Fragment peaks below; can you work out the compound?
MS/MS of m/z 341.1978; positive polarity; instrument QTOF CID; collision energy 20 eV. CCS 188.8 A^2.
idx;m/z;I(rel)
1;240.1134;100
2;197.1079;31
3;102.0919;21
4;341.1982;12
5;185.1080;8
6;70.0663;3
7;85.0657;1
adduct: [M+H]+
formula: C19H24N4O2
smiles: COCC1(NC(=O)NCc2ccc(-n3ccc(C4CC4)n3)cc2)CC1
